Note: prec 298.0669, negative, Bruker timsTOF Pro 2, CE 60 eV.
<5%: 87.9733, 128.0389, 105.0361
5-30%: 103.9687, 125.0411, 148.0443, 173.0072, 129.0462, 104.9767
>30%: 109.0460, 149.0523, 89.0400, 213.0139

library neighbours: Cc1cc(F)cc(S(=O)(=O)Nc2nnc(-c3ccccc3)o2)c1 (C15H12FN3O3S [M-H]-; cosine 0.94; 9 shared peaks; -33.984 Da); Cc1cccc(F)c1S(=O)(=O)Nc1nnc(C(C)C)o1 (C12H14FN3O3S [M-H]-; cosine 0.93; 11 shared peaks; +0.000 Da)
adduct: [M-H]-
neutral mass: 299.0740
formula: C12H14FN3O3S
fragments: 109.0460 C7H6F-; 89.0400 C7H5-
smiles: C(C)(C)c1nnc(NS(=O)(=O)c2ccc(C)c(F)c2)o1
